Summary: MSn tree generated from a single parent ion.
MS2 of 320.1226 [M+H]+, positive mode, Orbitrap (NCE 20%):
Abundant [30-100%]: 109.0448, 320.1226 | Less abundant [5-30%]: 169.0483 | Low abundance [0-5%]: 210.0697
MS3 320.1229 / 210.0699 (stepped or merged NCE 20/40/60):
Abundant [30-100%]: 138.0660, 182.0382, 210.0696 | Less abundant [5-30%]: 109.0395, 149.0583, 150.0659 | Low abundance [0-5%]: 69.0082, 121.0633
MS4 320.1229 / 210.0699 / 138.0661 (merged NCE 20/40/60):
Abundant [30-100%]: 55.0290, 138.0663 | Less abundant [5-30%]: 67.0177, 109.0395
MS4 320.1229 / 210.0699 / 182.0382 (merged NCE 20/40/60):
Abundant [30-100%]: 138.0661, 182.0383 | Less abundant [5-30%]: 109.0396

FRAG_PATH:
C16H19FN3OS+, minus C7H7F gives C9H12N3OS+, minus C3H4S gives C6H8N3O+
C16H19FN3OS+, minus C7H7F gives C9H12N3OS+, minus C2H4 gives C7H8N3OS+
FORMULA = C16H18FN3OS
SMILES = Cc1cc(=O)n(Cc2cccc(F)c2)c(N2CCSCC2)n1
